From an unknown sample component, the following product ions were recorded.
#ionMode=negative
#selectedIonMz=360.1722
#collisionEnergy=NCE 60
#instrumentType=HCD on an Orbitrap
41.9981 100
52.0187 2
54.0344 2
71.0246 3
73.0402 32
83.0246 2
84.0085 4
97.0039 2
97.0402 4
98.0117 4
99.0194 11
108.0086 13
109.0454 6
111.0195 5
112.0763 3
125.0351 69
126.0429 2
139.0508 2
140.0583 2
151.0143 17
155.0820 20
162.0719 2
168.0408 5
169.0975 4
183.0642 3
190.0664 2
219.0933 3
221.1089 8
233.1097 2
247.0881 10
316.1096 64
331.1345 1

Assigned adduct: [M-H]-. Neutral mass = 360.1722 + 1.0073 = 361.1795 Da.
The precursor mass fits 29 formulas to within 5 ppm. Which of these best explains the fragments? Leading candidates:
C13H25FN7O2P +0.9 ppm, 75%
C19H24FN3O3 -1.9 ppm, 99%
C12H21F2N9O2 +2.4 ppm, 78%
C14H27N5O4S +3.0 ppm, 76%
We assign C19H24FN3O3, which fits the MS/MS peaks best (-1.9 ppm; RDBE = 9).
So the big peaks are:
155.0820 C7H11N2O2-, loss of C12H12FNO
151.0143 C6H3N2O3-, loss of C13H20FN
125.0351 C5H5N2O2-, loss of C14H18FNO
108.0086 C5H2NO2-, loss of C14H21FN2O
99.0194 C3H3N2O2-, loss of C16H20FNO
73.0402 C2H5N2O-, loss of C17H18FNO2
41.9981 CNO-, loss of C18H23FN2O2; cyanate
The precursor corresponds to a C19H24FN3O3 species with structure CCC1(CC)NC(=O)N(CC(=O)NC2CCCc3ccc(F)cc32)C1=O.
